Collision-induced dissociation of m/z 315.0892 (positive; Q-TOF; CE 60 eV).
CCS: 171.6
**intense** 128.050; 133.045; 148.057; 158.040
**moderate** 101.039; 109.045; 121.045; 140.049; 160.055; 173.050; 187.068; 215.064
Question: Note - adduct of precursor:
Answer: [M+H]+
Question: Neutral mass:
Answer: 314.0815
Question: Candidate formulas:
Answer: C8H17ClFN6O2P (-1.3 ppm), C15H11FN4O3 (+1.3 ppm), C12H18ClF3N2S (-3.8 ppm), C16H20Cl2O2 (-6.7 ppm), C13H10F4N4O (+9.1 ppm); 64 CHNOPSFCl formulas within 10 ppm
Question: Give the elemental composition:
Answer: C15H11FN4O3
Question: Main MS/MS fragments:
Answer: 121.045 C8H6F+; 109.045 C7H6F+; 101.039 C8H5+
Question: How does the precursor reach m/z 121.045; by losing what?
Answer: C7H6N4O3
Question: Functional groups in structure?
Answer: benzene ring, pyrimidine, aryl fluoride
Question: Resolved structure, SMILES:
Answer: Cn1c(=O)[nH]c(=O)c2nc(C=Cc3ccccc3F)c(O)nc21
Question: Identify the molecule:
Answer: 6-[2-(2-fluorophenyl)ethenyl]-7-hydroxy-1-methyl-1,2,3,4-tetrahydropteridine-2,4-dione
